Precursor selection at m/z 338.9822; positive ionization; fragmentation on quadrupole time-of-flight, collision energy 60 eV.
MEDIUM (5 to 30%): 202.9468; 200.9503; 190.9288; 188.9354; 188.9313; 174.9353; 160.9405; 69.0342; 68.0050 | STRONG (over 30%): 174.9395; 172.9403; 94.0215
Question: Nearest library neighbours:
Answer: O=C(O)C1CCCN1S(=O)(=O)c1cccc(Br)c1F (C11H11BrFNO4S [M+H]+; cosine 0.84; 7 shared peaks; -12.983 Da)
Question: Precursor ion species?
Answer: [M+H]+
Question: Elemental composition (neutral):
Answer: C10H12BrFN2O3S
Question: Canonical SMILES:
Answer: CC(C)(NS(=O)(=O)c1ccc(F)cc1Br)C(N)=O
Question: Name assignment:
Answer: 2-(2-bromo-4-fluorobenzenesulfonamido)-2-methylpropanamide
